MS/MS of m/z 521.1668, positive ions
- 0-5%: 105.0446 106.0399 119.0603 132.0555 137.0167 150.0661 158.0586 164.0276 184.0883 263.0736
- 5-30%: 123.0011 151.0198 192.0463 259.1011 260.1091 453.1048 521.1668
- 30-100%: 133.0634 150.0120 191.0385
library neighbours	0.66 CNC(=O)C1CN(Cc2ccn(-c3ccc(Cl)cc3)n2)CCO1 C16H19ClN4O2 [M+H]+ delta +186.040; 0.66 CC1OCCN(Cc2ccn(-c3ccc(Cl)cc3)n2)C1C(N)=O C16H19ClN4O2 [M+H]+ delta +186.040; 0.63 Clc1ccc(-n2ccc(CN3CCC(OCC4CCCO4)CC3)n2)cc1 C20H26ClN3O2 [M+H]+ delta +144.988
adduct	[M+H]+
neutral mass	520.1603
candidate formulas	C23H24F3N6O3P (-0.8 ppm), C27H28N4O3S2 (-1.5 ppm), C17H29ClF4N8S2 (+2.7 ppm), C25H27F2N2O6P (+3.9 ppm), C31H27ClF2O3 (-4.1 ppm); 251 CHNOPSFCl formulas within 5 ppm
formula	C27H28N4O3S2
precursor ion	C27H29N4O3S2+
rdbe	16
groups	sulfone; thioether; benzene ring; pyridine
smiles	n1(-c2cccnc2)c(COc2ccc(-c3ccc(S(C)(=O)=O)cc3)c(C)c2)nnc1SC1CCCC1
instrument	Orbitrap ID-X
collision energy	merged NCE 20/30/60
